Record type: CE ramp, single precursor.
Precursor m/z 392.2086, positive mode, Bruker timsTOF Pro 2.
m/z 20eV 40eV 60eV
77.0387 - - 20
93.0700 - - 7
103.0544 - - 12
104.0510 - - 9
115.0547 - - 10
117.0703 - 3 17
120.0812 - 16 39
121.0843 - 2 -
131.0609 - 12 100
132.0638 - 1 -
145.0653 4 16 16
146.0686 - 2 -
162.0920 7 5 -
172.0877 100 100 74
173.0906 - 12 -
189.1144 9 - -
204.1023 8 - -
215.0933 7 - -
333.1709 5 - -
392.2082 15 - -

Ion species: [M+H]+. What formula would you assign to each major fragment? 172.0877 C10H10N3+; 145.0653 C10H9O+; 120.0812 C8H10N+; 117.0703 C9H9+; 115.0547 C9H7+; 103.0544 C8H7+; 77.0387 C6H5+. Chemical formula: C22H25N5O2. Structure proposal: CC(=O)NC(CC(=O)NC(c1ccccc1)c1n[nH]c(C)n1)c1ccc(C)cc1.
